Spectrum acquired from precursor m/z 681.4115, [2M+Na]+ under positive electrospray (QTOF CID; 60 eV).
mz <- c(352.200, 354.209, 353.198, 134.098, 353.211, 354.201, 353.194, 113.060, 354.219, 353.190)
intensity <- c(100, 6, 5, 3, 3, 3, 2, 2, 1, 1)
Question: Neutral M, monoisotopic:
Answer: 329.2103
Question: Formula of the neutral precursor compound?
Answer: C19H27N3O2
Question: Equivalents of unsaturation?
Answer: 8
Question: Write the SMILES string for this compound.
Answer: C1CCC2CCN(CC(=O)NCC(=O)Nc3ccccc3CC)C12
